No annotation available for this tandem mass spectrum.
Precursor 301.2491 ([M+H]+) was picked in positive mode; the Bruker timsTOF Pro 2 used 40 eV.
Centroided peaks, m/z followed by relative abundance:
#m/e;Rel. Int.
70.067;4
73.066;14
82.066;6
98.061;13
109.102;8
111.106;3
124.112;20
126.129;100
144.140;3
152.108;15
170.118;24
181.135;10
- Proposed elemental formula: C16H32N2O3
- Calc. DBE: 2
- Which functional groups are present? methoxy, urea, morpholine
- Can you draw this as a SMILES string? COC(CNC(=O)N1CC(C)(C)OC(C)(C)C1)C(C)(C)C
- Assigned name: N-(2-methoxy-3,3-dimethylbutyl)-2,2,6,6-tetramethylmorpholine-4-carboxamide
